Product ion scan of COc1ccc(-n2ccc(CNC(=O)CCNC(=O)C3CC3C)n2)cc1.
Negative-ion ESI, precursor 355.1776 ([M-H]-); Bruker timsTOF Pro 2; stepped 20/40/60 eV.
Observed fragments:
S, 30-100%: 158.048, 355.177
M, 5-30%: 118.031, 131.039, 173.069, 244.108, 244.112
W, 0-5%: 173.074, 313.168
CCS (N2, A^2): 199.3
